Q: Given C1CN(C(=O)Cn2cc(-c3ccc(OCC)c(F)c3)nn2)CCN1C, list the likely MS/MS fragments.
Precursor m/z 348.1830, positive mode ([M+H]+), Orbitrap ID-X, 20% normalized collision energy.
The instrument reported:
57.0573 / 72 = C3H7N+, 58.0651 / 15 = C3H8N+, 97.0759 / 13 = C5H9N2+, 98.0838 / 47 = C5H10N2+, 99.0916 / 100 = C5H11N2+, 101.1073 / 26 = C5H13N2+, 125.0397 / 13 = C7H6FO+, 141.1021 / 54 = C7H13N2O+, 153.0709 / 64, 192.0818 / 13, 277.1347 / 25, 320.1766 / 48
